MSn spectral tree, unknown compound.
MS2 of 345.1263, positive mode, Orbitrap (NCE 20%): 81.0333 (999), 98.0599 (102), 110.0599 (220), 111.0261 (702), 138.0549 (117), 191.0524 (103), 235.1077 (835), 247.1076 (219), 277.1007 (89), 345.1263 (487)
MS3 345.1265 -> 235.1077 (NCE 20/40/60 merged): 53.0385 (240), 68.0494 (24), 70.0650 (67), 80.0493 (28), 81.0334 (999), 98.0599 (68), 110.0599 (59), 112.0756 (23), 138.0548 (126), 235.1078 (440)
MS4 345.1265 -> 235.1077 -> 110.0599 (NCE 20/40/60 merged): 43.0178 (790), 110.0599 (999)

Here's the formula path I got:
C18H21N2O3S+ -(C6H6S)-> C12H15N2O3+ -(C6H7NO2)-> C6H8NO+
Name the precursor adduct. [M+H]+. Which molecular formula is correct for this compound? C18H20N2O3S. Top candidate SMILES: C(C(=O)N(CCc1cccs1)Cc1ccoc1)c1c(C)noc1C.
